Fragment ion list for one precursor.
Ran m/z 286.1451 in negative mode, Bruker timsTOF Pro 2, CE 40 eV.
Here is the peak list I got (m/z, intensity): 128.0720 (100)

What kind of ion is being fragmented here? [M-H]-
Elemental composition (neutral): C17H21NO3
Report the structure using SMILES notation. C1CCC(C(=O)N2CCCC(C(=O)O)C2)c2ccccc21
